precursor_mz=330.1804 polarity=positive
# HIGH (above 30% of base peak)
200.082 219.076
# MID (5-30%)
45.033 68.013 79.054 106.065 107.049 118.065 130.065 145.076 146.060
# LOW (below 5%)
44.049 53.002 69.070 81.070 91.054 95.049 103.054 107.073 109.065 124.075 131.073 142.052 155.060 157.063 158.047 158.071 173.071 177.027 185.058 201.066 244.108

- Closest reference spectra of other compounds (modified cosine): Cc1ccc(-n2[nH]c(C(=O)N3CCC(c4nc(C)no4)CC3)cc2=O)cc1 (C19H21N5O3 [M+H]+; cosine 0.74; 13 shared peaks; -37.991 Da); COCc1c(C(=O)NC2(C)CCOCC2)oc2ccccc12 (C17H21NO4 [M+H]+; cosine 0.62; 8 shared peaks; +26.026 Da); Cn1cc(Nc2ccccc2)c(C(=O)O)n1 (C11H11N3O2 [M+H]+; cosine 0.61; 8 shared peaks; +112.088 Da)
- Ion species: [M+H]+
- Formula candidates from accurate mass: C13H24ClN7O (+0.1 ppm), C15H27ClF3NO (-0.6 ppm), C18H23N3O3 (-2.5 ppm), C11H28FN5OS2 (+3.6 ppm); 18 CHNOPSFCl formulas within 5 ppm
- Predicted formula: C18H23N3O3
- Top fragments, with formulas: 219.076 C11H11N2O3+, 200.082 C11H10N3O+, 145.076 C9H9N2+, 107.049 C7H7O+, 106.065 C7H8N+, 79.054 C6H7+, 68.013 C3H2NO+, 45.033 C2H5O+
- Suggested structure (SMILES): n1(-c2ccc(C)cc2)[nH]c(C(=O)N2CCOCC2(C)CC)cc1=O
- Instrument: Orbitrap ID-X
- Which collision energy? NCE 60%
